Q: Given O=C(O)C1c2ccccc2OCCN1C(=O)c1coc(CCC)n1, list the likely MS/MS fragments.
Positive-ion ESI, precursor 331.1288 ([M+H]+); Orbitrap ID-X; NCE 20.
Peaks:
[125.1073,2]
[133.0284,6]
[148.0757,13]
[156.0655,18]
[181.0972,92]
[285.1234,100]
[331.1286,2]
